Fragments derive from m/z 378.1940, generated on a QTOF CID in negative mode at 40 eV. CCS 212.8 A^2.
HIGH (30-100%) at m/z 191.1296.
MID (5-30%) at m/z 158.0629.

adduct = [M-H]-
formula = C21H25N5O2
precursor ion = C21H24N5O2-
fragments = 191.1296 C10H15N4-, 158.0629 C10H8NO-
groups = amide, methoxy, benzene ring, indole, piperidine
smiles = c1(C2CC2)nc(C2CCCN(C(=O)Cc3c[nH]c4ccc(OC)cc34)C2)n[nH]1
